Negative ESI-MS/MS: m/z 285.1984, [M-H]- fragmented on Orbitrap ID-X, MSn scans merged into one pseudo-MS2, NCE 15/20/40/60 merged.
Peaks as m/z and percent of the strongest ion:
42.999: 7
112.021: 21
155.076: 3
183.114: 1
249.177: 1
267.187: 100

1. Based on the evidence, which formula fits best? C13H27BN2O4
2. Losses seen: H2O (water) to 267.187
3. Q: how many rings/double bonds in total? 2
4. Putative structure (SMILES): NC(CCCCB(O)O)(CCN1CCCCC1)C(=O)O
5. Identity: Arginase inhibitor 1
